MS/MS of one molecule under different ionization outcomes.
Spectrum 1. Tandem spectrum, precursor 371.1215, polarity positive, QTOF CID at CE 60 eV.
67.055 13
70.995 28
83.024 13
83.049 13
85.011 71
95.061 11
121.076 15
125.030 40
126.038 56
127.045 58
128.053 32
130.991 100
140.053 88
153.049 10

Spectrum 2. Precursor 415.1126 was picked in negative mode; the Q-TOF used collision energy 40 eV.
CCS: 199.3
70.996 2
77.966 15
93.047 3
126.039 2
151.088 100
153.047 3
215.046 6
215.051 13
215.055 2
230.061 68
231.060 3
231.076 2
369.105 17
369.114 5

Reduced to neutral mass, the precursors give 370.1142 from 371.1215 as [M+H]+; 370.1144 from 415.1126 as [M+HCOO]-.
1. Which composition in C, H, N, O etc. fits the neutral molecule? C15H22N4O3S2
2. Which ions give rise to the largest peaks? from the [M+HCOO]- precursor, 369.105 C15H21N4O3S2-; 151.088 C8H11N2O-; 77.966 NO2S-
3. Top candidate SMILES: CCc1nc(CCNS(=O)(=O)c2cnn(C3CCOCC3)c2)cs1
